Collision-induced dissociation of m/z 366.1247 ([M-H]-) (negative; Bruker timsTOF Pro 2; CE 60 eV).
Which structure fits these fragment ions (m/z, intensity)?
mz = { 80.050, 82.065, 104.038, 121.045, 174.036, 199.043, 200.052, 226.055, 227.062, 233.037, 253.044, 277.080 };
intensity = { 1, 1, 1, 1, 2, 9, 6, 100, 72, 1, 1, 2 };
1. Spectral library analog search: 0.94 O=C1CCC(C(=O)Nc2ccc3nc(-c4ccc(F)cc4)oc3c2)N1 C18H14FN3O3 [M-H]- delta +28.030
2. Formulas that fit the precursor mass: C10H16F3N9O3 (-2.3 ppm), C13H26N3O5PS (-3.0 ppm), C20H18FN3O3 (-3.4 ppm), C10H22ClN9O2S (+3.8 ppm), C10H21F4N5O3S (+5.0 ppm); 88 CHNOPSFCl formulas within 10 ppm
3. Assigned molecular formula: C20H18FN3O3
4. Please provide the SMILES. O=C1CCCCC(C(=O)Nc2ccc3nc(-c4ccc(F)cc4)oc3c2)N1
